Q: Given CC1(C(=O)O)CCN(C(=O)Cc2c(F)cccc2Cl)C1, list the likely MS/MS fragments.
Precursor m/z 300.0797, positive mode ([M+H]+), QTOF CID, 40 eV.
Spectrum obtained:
143.006;100.0
130.087;10.0
112.076;21.0
84.081;69.2
82.065;2.4
